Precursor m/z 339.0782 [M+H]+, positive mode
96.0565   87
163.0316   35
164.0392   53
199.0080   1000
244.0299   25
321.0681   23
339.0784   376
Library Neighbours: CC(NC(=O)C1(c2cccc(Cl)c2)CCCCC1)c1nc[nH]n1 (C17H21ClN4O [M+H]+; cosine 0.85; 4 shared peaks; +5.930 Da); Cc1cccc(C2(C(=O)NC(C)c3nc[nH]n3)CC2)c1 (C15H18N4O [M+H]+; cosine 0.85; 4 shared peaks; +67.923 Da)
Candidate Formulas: C10H13ClF2N6O3 (+1.0 ppm), C15H16Cl2N4O (+2.4 ppm), C13H20ClFN2OS2 (+5.8 ppm); 111 CHNOPSFCl formulas within 10 ppm
Formula: C15H16Cl2N4O
Fragments: 199.0080 C10H9Cl2+; 164.0392 C10H9Cl+; 96.0565 C4H6N3+
Smiles: CC(NC(=O)C1(c2c(Cl)cccc2Cl)CCC1)c1nc[nH]n1
Name: 1-(2,6-dichlorophenyl)-N-[1-(1H-1,2,4-triazol-3-yl)ethyl]cyclobutane-1-carboxamide
Instrument: Bruker timsTOF Pro 2
Collision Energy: 20 eV
Ccs: 172.7
